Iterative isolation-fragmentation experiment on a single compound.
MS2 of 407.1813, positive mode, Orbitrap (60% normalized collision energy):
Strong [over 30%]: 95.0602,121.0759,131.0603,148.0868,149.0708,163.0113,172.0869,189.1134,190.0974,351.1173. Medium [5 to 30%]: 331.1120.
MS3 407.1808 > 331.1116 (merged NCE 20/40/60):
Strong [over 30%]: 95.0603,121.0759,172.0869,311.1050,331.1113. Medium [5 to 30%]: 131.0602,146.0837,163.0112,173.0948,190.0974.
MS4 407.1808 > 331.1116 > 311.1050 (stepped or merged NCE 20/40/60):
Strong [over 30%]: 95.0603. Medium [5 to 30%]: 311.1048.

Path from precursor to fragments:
C19H22F3N6O+ -(C4H9F)-> C15H13F2N6O+ -(FH)-> C15H12FN6O+
ADDUCT: [M+H]+
FORMULA: C19H21F3N6O
SMILES: Cc1cc(C)n(-c2ccc(NC(=O)c3cnn(C(C)(C)C)c3C(F)(F)F)cn2)n1
